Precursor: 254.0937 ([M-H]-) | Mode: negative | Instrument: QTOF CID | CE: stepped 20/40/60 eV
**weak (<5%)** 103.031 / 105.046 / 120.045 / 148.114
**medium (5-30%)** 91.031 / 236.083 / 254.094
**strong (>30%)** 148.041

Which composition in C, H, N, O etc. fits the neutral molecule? C14H13N3O2
Assign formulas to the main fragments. 236.083 C14H10N3O-; 148.041 C8H6NO2-; 105.046 C6H5N2-; 103.031 C6H3N2-; 91.031 C5H3N2-
Which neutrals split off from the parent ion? H2O (water) to 236.083
Translate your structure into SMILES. Oc1cccc(C)c1NC(=O)c1cc(C#N)cn1C
